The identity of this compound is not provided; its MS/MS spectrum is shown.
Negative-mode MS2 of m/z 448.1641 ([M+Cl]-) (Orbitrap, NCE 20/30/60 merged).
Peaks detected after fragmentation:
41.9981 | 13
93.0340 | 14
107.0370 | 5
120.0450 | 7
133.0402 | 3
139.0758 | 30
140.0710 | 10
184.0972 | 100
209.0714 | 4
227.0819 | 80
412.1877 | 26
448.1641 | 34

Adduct [M+Cl]- -> M = 448.1641 - 34.9694 = 413.1947 Da
A 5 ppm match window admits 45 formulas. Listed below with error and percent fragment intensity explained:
C22H27N3O5 -0.9 ppm, 100%
C15H27N9O3S -2.6 ppm, 100%
C23H23N7O -4.1 ppm, 100%
Coverage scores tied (C22H27N3O5, C23H23N7O); formula set to C22H27N3O5 (-0.9 ppm, RDBE 11).
Product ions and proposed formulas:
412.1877 C22H26N3O5-, loss of hydrogen chloride (ClH)
227.0819 C13H11N2O2-, loss of C9H16ClNO3
184.0972 C9H14NO3-, loss of C13H13ClN2O2
139.0758 C8H11O2-, loss of C14H16ClN3O3
93.0340 C6H5O-, loss of C16H22ClN3O4
Assign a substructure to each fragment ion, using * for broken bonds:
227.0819 *Nc1ccc(Oc2ccccc2C(N)=O)cc1
184.0972 *C(=O)NC(CCO)C1CCOCC1
Output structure NC(=O)c1ccccc1Oc1ccc(NC(=O)NC(CCO)C2CCOCC2)cc1, formula C22H27N3O5.
